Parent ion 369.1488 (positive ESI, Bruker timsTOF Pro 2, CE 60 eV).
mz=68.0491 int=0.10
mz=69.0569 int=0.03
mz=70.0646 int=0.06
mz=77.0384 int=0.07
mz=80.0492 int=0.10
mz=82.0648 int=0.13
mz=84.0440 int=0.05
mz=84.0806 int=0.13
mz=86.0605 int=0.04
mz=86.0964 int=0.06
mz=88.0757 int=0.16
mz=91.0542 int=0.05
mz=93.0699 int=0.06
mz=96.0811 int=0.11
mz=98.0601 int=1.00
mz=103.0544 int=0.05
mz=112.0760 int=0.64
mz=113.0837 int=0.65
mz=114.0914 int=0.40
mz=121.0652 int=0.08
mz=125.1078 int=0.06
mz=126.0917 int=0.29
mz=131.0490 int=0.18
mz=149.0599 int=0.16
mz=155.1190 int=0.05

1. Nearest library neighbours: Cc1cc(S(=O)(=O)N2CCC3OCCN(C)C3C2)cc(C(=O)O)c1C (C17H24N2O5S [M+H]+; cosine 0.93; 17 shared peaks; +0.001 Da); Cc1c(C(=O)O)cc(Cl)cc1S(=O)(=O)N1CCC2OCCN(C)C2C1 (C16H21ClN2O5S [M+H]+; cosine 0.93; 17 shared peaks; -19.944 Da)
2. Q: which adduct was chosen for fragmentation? [M+H]+
3. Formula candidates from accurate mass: C17H24N2O5S (+2.5 ppm), C12H25ClN6O3S (+4.9 ppm), C12H22F2N6O3S (-7.3 ppm); 95 CHNOPSFCl formulas within 10 ppm
4. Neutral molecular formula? C17H24N2O5S
5. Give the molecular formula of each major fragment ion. 113.0837 C6H11NO+, 112.0760 C6H10NO+, 98.0601 C5H8NO+
6. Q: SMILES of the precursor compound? Cc1cc(C)c(S(=O)(=O)N2CCC3OCCN(C)C3C2)cc1C(=O)O
